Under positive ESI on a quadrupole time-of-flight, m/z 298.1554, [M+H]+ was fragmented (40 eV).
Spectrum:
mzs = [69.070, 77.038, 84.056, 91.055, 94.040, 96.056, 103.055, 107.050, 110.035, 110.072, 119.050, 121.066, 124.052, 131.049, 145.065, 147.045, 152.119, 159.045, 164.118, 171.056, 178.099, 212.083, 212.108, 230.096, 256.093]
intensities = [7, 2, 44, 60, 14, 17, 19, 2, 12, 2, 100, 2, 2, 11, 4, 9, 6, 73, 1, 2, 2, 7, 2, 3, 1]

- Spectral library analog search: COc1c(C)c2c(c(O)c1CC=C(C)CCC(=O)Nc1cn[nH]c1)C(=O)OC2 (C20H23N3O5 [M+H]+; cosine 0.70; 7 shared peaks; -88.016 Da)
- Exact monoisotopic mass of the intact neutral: 297.1477
- What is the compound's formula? C17H19N3O2
- Are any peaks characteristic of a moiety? 91.055 = benzyl/tropylium
- What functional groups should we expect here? amide; benzene ring; pyrazole
- Structure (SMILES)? c1cnn(C(C)C2CC2)c1NC(=O)C1COc2ccccc21
